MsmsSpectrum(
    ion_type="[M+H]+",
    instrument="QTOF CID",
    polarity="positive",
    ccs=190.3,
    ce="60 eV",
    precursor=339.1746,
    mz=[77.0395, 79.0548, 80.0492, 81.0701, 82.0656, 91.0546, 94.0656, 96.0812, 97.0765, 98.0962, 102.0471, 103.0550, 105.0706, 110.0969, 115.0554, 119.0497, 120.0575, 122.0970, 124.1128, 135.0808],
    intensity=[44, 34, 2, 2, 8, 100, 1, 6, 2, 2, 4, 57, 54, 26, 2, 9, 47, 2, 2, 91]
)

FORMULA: C17H26N2O3S
DIAGNOSTIC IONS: 77.0395 = phenyl
SMILES: COc1c(C)cc(C)cc1S(=O)(=O)N1CCC2(CCNC2)CC1
